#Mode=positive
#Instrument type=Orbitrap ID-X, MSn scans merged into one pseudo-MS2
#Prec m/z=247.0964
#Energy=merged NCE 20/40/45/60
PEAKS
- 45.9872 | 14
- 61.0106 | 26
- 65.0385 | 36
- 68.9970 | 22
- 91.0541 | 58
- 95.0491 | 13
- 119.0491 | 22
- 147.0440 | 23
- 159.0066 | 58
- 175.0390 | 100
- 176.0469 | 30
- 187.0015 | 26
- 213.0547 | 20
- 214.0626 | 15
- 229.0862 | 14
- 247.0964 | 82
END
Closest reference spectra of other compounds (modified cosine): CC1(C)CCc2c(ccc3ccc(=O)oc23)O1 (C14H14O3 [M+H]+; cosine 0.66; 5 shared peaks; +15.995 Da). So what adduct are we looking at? [M+H]+. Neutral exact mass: 246.0892. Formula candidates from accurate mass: C14H14O4 (-0.3 ppm), C12H16F2OS (+0.5 ppm), C9H15ClN4O2 (+3.1 ppm), C8H15N4O3P (+3.8 ppm); 9 CHNOPSFCl formulas within 5 ppm. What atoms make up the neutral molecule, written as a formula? C14H14O4. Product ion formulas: 175.0390 C10H7O3+, 91.0541 C7H7+, 65.0385 C5H5+. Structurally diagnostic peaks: 91.0541 = benzyl/tropylium. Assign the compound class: Coumarins and derivatives / Furanocoumarins. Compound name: Marmesin. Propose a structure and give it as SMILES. o1c(=O)ccc2cc3c(cc12)OC(C(C)(C)O)C3.
